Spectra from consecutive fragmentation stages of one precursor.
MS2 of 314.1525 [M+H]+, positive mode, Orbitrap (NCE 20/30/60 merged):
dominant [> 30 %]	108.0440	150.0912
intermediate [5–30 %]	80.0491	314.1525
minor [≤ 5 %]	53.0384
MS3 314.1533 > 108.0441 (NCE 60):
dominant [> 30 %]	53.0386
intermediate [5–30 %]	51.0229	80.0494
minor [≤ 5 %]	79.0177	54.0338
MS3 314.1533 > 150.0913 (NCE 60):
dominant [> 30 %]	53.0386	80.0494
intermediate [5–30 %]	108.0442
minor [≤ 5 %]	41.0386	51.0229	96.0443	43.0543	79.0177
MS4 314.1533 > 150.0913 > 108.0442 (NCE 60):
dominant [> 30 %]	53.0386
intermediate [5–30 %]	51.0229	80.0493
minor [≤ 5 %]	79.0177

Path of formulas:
C14H24N3O3S+ -(C8H18N2O2S)-> C6H6NO+
C14H24N3O3S+ -(C5H12N2O2S)-> C9H12NO+ -(C3H6)-> C6H6NO+
1. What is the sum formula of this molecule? C14H23N3O3S
2. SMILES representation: CCCOc1ccc(CN2CCC(NS(C)(=O)=O)C2)cn1
3. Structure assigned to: N-{1-[(6-PROPOXYPYRIDIN-3-YL)METHYL]PYRROLIDIN-3-YL}METHANESULFONAMIDE
